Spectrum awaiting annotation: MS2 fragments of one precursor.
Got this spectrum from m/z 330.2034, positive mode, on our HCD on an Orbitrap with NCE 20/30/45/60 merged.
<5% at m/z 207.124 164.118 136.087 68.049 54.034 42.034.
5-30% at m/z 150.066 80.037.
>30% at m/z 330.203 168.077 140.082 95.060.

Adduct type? [M+H]+
Based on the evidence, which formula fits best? C16H23N7O
Connectivity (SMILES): CCn1cnnc1C1CCCN(C(=O)c2cnc(N(C)C)cn2)C1
Identified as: 5-[3-(4-ethyl-4H-1,2,4-triazol-3-yl)piperidine-1-carbonyl]-N,N-dimethylpyrazin-2-amine
